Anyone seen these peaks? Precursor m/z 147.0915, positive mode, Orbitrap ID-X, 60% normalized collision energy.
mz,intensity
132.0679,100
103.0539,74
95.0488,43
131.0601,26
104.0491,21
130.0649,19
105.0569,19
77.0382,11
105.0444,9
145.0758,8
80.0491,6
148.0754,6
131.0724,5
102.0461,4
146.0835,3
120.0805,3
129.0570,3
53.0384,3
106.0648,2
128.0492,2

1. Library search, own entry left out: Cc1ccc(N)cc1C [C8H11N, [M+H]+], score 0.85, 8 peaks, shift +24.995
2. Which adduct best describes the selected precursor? [M+H]+
3. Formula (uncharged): C9H10N2
4. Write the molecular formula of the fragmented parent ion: C9H11N2+
5. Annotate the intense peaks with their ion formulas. 146.0835 C9H10N2+; 132.0679 C8H8N2+; 131.0724 C9H9N+; 131.0601 C8H7N2+; 130.0649 C9H8N+; 129.0570 C9H7N+; 77.0382 C6H5+
6. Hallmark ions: 77.0382 = phenyl
7. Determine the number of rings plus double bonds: 6
8. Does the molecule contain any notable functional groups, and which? aniline nitrogen; benzene ring; indole
9. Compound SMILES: Cc1cc2cc(N)ccc2[nH]1
10. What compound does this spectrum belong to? 5-Amino-2-methylindole
